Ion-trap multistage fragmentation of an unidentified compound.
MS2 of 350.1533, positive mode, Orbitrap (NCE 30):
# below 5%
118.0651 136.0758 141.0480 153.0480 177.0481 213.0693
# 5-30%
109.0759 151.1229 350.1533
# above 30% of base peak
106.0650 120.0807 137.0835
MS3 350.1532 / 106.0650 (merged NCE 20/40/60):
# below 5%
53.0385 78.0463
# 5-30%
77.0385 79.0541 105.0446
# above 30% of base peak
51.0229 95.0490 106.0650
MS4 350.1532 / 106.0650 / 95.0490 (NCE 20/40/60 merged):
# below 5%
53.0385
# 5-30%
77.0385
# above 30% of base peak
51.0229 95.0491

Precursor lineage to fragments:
C17H24N3O3S+, minus C10H16N2O3S gives C7H8N+
adduct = [M+H]+
formula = C17H23N3O3S
smiles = Cn1cc(S(=O)(=O)N(CCO)c2ccccc2)c(C2CCCC2)n1
